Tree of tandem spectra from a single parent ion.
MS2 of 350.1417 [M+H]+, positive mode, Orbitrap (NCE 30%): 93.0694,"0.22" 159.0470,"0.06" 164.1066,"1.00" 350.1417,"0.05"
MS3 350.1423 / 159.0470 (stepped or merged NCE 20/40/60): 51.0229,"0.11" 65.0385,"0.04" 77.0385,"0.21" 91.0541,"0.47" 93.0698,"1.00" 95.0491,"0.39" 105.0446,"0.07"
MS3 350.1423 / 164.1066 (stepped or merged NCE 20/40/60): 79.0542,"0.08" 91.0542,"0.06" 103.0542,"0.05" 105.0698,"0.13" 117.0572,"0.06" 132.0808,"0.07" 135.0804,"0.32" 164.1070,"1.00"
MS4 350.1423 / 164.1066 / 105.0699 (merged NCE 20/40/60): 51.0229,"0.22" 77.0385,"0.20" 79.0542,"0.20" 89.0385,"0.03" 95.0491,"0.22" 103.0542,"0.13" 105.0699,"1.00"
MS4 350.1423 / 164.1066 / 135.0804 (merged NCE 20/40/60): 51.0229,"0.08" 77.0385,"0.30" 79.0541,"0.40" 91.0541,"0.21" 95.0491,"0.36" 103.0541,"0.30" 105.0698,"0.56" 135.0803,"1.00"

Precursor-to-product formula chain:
C18H24NO4S+, minus C11H13NO2 gives C7H11O2S+
C18H24NO4S+, minus C8H10O3S gives C10H14NO+, minus C2H5NO gives C8H9+
C18H24NO4S+, minus C8H10O3S gives C10H14NO+, minus CH3N gives C9H11O+
Top-ranked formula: C18H23NO4S. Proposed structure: COc1cccc2c1CCN(C(=O)C1CC13CCS(=O)(=O)CC3)C2.
